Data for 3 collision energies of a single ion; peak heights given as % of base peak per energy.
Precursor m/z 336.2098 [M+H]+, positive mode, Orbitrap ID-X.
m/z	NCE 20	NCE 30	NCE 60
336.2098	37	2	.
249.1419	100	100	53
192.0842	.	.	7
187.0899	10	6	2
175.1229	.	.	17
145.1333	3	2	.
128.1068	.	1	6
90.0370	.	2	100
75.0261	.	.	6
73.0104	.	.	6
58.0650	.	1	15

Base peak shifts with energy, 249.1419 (C14H21N2S+) first, then 90.0370 (C3H8NS+) at the top of the ramp.
FRAGMENTS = 249.1419 C14H21N2S+; 187.0899 C8H15N2OS+; 90.0370 C3H8NS+; 58.0650 C3H8N+
FORMULA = C18H29N3OS
SMILES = CCCCc1ccc(NC(=S)NCCCN2CCOCC2)cc1
